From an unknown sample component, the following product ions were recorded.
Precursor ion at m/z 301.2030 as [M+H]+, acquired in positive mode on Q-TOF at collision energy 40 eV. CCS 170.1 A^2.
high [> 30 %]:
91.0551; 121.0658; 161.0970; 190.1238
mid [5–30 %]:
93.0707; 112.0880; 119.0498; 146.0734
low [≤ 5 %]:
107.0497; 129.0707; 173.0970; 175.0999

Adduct [M+H]+ -> M = 301.2030 - 1.0073 = 300.1957 Da
The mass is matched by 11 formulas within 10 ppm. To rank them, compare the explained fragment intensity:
C14H25FN4O2 -1.4 ppm, 100%
C17H24N4O +2.4 ppm, 100%
C9H26ClFN8 +1.4 ppm, 78%
C15H29N2O2P -3.1 ppm, 57%
C14H28N4OS -8.9 ppm, 57%
Result: C17H24N4O (+2.4 ppm, RDBE 8). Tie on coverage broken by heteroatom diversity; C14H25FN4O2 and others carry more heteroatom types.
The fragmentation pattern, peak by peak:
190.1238 C12H16NO+, loss of C5H9N3
161.0970 C11H13O+, loss of C6H12N4
121.0658 C8H9O+, loss of C9H16N4
119.0498 C8H7O+, loss of C9H18N4
112.0880 C5H10N3+, loss of C12H15NO
107.0497 C7H7O+, loss of C10H18N4
93.0707 C7H9+, loss of C10H16N4O
91.0551 C7H7+, loss of C10H18N4O; benzyl/tropylium
The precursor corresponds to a C17H24N4O species with structure CCc1nnc(CN2CCCC2c2ccccc2OC)n1C.
